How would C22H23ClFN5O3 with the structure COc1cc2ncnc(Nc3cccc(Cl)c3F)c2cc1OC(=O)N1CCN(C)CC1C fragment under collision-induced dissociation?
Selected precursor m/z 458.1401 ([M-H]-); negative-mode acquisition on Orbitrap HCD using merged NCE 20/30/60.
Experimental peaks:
HIGH (>30%): 458.138 / 438.132 / 283.014
MID (5-30%): 423.108 / 324.017 / 308.993 / 298.037 / 294.042 / 293.023 / 284.022 / 282.007 / 280.999 / 268.027 / 255.020 / 254.012 / 238.017 / 226.017 / 94.980
LOW (<5%): 266.012
